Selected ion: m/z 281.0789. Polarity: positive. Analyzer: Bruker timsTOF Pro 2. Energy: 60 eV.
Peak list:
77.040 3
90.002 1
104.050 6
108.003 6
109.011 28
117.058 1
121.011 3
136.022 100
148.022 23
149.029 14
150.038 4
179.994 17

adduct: [M+H]+
precursor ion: C13H17N2OS2+
fragments: 179.994 C8H6NS2+; 148.022 C8H6NS+; 136.022 C7H6NS+
formula: C13H16N2OS2
smiles: CC(C)NC(=O)CSCc1nc2ccccc2s1
